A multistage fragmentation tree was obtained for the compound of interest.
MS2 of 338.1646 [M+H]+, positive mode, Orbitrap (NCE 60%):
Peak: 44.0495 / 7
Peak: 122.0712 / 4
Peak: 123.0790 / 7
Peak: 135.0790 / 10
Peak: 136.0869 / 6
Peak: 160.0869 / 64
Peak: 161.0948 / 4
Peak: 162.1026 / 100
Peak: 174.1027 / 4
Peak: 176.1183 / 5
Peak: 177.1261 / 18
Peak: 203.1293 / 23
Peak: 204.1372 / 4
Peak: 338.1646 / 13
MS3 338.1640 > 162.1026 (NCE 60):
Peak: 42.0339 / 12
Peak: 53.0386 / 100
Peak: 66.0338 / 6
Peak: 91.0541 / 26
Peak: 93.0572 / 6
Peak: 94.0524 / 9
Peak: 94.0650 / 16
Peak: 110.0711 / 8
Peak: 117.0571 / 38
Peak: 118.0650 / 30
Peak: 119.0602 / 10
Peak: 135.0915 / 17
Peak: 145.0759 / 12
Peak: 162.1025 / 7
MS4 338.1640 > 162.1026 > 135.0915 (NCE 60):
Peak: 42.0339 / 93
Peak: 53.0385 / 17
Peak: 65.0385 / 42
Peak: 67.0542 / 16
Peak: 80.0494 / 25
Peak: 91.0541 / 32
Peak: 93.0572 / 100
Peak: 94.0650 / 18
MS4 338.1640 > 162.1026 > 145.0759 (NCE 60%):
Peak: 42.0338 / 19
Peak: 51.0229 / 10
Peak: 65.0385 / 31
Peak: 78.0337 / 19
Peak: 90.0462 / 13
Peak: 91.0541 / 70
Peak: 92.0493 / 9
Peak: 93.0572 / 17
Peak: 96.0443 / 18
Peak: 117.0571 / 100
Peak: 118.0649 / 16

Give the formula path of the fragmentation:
C15H24N5O2S+ -(C6H12N2O2S)-> C9H12N3+ -(CHN)-> C8H11N2+
C15H24N5O2S+ -(C6H12N2O2S)-> C9H12N3+ -(H3N)-> C9H9N2+
Based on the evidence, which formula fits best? C15H23N5O2S
Structural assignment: Cc1cc(N2CC3CN(S(=O)(=O)N4CCCC4)CC3C2)ncn1
